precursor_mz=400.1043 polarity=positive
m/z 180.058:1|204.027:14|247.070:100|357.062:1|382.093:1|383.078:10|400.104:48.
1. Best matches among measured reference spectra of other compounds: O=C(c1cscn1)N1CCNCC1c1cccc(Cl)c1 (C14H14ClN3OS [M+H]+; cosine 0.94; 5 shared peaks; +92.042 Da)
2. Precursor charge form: [M+H]+
3. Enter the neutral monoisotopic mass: 399.0961
4. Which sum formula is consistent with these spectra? C18H17ClF3N3O2
5. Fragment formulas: 383.078 C18H15ClF3N2O2+; 204.027 C8H5F3NO2+
6. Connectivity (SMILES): O=C(c1ccc(OCC(F)(F)F)nc1)N1CCNCC1c1cccc(Cl)c1
7. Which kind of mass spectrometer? Bruker timsTOF Pro 2
8. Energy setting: 20 eV
9. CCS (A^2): 200.1
